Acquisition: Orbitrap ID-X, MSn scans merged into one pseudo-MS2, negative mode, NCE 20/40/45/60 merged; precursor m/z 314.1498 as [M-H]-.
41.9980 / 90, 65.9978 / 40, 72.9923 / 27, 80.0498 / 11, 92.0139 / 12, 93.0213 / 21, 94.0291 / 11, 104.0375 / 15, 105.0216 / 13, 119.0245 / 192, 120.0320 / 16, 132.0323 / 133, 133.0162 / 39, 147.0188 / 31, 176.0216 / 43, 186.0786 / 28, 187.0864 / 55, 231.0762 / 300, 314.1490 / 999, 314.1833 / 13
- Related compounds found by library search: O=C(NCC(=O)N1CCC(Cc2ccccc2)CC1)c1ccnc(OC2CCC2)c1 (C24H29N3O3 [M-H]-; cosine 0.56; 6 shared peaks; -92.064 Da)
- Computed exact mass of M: 315.1583
- Give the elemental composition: C17H21N3O3
- SMILES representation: CC(C)(C)c1cc(NC(=O)c2ccnc(OCC3CC3)c2)on1
